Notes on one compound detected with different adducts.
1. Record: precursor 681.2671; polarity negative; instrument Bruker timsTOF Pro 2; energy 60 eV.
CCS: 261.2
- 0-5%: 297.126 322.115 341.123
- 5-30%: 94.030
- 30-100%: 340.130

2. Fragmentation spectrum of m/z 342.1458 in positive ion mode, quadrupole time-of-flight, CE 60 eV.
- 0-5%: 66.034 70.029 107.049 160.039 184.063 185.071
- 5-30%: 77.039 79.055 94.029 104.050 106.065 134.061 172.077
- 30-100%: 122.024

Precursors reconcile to 341.1372 from 681.2671 as [2M-H]-, 341.1385 from 342.1458 as [M+H]+.
Formula: C18H19N3O4
Fragments: from the [M+H]+ precursor, 122.024 C6H4NO2+, 106.065 C7H8N+, 104.050 C7H6N+, 94.029 C5H4NO+, 77.039 C6H5+
Smiles: Cc1c(NC(=O)c2ccc(O)nc2)cccc1C(=O)N1CCOCC1
